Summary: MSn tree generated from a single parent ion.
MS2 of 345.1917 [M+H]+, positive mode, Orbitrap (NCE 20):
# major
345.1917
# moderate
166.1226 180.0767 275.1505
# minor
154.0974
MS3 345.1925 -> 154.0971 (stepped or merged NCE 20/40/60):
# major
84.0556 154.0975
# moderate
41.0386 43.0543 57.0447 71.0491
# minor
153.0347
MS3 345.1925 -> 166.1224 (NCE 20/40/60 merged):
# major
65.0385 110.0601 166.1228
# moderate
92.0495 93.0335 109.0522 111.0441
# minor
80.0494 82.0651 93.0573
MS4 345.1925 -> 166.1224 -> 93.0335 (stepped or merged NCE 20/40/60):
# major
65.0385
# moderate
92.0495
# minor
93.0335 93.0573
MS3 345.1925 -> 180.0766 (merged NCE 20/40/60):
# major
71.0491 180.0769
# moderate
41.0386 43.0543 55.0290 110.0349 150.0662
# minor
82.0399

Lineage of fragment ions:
C18H25N4O3+ -(C11H13NO2)-> C7H12N3O+
C18H25N4O3+ -(C8H9N3O2)-> C10H16NO+ -(C4H11N)-> C6H5O+
C18H25N4O3+ -(C10H15NO)-> C8H10N3O2+
Q: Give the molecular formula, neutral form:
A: C18H24N4O3
Q: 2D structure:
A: CCCCOc1ccc(NC(=O)Nc2cnn(C3CCOC3)c2)cc1
